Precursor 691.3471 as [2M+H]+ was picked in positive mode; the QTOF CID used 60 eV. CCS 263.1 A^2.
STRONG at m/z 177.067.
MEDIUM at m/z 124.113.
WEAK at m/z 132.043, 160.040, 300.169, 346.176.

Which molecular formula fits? C18H23N3O4. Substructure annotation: carboxylic acid; amide; urea; benzene ring; pyrrolidine. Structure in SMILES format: NC(=O)NCc1ccc(C(=O)N2C(C(=O)O)CC3CCCCC32)cc1. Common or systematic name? 1-{4-[(carbamoylamino)methyl]benzoyl}-octahydro-1H-indole-2-carboxylic acid.
